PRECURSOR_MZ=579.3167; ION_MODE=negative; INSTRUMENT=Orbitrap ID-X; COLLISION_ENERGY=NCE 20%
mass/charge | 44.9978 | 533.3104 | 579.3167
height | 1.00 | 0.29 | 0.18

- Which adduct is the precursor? [M+HCOO]-
- Neutral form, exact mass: 534.3193
- Candidate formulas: C23H43FN6O7 (+1.4 ppm), C30H46O8 (-1.4 ppm), C19H48ClN8O5P (+2.1 ppm), C31H42N4O4 (-3.9 ppm), C24H47F4N2O4P (-4.6 ppm); 89 CHNOPSFCl formulas within 5 ppm
- what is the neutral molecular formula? C30H46O8
- Assign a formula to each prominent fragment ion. 533.3104 C30H45O8-; 44.9978 CHO2-
- What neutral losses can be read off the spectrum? CH2O2 (formic acid from the adduct) to 533.3104
- Can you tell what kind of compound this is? Steroids and steroid derivatives / Steroid lactones
- Substructures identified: lactone; alcohol; methoxy; steroid-type tetracycle
- Identify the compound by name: Neriifolin
- Structural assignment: COC1C(O)C(C)OC(OC2CCC3(C)C(CCC4C3CCC3(C)C(C5=CC(=O)OC5)CCC43O)C2)C1O
- Most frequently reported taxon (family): Apocynaceae
